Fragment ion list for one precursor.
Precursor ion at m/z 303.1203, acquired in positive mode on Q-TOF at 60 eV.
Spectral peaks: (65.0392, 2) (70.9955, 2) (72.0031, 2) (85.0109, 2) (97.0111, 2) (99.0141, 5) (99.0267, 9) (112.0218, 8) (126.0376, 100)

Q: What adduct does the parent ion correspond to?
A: [M+H]+
Q: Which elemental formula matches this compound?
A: C13H22N2O2S2
Q: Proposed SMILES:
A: Cc1ncsc1CCS(=O)(=O)N(C)C1CC(C)(C)C1
Q: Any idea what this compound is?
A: N-(3,3-dimethylcyclobutyl)-N-methyl-2-(4-methyl-1,3-thiazol-5-yl)ethane-1-sulfonamide
